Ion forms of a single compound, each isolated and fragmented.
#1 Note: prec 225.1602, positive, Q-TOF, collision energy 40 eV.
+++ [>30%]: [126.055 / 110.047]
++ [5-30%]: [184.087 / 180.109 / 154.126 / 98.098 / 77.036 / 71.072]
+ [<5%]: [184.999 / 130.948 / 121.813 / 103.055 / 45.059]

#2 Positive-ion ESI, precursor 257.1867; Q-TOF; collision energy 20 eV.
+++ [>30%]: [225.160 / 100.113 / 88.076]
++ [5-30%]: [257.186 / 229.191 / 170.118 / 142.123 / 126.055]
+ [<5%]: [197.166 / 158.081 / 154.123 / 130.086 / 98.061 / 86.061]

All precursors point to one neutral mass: 256.1791 from 225.1602 as [M+H-CH3OH]+, 256.1794 from 257.1867 as [M+H]+.
State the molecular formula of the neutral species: C13H24N2O3. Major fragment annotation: from the [M+H]+ precursor, 225.160 C12H21N2O2+, 142.123 C8H16NO+, 126.055 C6H8NO2+, 100.113 C6H14N+, 88.076 C4H10NO+. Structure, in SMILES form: COCCN1CCC(=O)NC(CC(C)(C)C)C1=O.
